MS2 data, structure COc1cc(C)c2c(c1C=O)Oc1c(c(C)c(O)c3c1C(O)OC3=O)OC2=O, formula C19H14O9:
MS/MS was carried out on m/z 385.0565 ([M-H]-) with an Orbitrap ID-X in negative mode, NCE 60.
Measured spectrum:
strong (>30%): 197.060 209.060 225.055 226.062 239.034 254.057 265.013 267.029
